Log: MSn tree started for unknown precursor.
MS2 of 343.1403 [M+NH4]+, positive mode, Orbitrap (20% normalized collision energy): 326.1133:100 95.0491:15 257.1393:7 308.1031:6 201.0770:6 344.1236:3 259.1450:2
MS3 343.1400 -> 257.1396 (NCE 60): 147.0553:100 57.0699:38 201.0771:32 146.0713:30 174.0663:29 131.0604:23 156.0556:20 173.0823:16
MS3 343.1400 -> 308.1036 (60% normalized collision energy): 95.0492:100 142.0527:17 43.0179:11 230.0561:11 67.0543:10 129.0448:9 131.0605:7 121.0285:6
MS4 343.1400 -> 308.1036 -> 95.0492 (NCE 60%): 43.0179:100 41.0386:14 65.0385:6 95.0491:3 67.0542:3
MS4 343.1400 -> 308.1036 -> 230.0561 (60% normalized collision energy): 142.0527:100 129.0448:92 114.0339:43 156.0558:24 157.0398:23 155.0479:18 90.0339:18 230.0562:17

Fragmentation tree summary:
C17H19N4O4+ -(H5NO)-> C17H14N3O3+ -(C11H7N3O2)-> C6H7O+
C17H19N4O4+ -(H5NO)-> C17H14N3O3+ -(C6H6)-> C11H8N3O3+
1. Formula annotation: C17H15N3O4
2. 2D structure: c1ccc(NC(=O)Cc2ccc(C)o2)cc1-n1ccc(C(=O)O)n1
